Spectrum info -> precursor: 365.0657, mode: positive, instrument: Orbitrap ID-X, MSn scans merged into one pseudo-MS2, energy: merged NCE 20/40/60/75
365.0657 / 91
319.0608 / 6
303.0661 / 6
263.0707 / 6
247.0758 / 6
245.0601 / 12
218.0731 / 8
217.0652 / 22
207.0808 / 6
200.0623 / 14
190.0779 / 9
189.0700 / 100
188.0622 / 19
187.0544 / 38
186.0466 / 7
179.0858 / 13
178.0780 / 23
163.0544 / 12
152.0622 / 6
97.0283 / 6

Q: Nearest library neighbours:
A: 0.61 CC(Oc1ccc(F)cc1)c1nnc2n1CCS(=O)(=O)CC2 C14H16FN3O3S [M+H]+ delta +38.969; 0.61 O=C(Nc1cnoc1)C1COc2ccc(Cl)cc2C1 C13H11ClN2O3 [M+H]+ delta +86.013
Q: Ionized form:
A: [M+H]+
Q: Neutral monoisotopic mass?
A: 364.0583
Q: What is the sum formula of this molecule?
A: C20H12O7
Q: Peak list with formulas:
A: 319.0608 C19H11O5+; 163.0544 C13H7+; 152.0622 C12H8+
Q: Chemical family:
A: Organoheterocyclic compounds > Benzopyrans > 1-benzopyrans
Q: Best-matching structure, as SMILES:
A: O=C1OC2(c3ccccc31)c1ccc(O)c(O)c1Oc1c2ccc(O)c1O
Q: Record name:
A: Gallein
